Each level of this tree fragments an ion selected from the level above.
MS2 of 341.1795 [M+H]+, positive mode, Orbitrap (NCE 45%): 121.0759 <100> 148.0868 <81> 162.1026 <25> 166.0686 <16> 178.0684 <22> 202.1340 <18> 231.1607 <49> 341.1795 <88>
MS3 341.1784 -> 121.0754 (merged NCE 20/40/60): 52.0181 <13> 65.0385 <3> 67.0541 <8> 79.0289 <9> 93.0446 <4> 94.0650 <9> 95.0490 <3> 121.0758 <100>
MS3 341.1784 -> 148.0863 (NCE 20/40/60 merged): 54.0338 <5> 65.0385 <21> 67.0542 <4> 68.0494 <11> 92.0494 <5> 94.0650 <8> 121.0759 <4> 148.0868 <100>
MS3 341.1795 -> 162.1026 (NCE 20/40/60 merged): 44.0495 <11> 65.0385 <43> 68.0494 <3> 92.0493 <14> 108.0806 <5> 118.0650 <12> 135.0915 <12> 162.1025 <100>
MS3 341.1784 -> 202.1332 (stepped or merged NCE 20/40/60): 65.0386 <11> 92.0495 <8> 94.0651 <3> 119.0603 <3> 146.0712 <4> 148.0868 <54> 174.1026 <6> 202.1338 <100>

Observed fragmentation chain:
C19H25N4S+ -(C12H16N2S)-> C7H9N2+
C19H25N4S+ -(C11H15NS)-> C8H10N3+
C19H25N4S+ -(C10H13NS)-> C9H12N3+
C19H25N4S+ -(C7H9NS)-> C12H16N3+
1. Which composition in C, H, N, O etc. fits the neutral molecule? C19H24N4S
2. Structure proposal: c1nc(C2CC2)cc(N2CCC(N3CCc4sccc4C3)CC2)n1
